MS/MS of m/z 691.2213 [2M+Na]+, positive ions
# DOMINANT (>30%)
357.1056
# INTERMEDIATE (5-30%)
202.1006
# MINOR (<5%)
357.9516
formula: C17H19FN2O2S
precursor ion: C34H38F2N4NaO4S2+
rdbe: 9
instrument: Bruker timsTOF Pro 2
collision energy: 40 eV
ccs: 257.2
